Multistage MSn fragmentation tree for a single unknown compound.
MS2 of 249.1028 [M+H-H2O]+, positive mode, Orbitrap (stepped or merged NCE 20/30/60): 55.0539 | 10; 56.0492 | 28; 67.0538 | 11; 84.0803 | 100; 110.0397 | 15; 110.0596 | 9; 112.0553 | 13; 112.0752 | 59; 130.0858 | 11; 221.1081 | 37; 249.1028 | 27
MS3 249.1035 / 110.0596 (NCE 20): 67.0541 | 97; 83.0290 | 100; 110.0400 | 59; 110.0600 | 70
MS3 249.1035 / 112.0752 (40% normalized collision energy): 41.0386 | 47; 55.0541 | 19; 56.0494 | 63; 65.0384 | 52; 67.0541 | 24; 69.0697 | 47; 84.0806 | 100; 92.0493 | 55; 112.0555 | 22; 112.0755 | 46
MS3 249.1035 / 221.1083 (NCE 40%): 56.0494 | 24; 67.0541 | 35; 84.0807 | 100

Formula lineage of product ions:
C13H14FN2O2+, minus C7H6FNO gives C6H8NO+
C13H14FN2O2+, minus C7H4FNO gives C6H10NO+
C13H14FN2O2+, minus CO gives C12H14FN2O+
What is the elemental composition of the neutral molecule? C13H15FN2O3. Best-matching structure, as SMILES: O=C(O)C1CCCN(C(=O)Nc2ccccc2F)C1.
